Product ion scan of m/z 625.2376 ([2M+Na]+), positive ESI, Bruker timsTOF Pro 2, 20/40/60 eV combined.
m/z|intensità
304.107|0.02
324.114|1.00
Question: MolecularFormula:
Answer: C13H17F2N3O3
Question: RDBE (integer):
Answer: 6
